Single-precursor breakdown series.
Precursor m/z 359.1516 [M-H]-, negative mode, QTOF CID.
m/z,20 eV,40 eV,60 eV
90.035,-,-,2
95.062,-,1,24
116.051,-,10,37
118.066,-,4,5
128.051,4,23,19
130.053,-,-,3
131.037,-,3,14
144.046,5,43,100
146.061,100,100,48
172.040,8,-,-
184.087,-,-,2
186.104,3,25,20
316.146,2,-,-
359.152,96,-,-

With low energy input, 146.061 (C9H8NO-) is the prominent product ion; with high energy input, 144.046 (C9H6NO-) is.
Question: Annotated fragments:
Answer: 186.104 C11H12N3-, 146.061 C9H8NO-, 144.046 C9H6NO-, 128.051 C9H6N-, 116.051 C8H6N-, 95.062 C5H7N2-
Question: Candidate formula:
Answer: C21H20N4O2
Question: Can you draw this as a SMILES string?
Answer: Cc1cc(C)n(-c2cccc(NC(=O)C3CC(=O)Nc4ccccc43)c2)n1
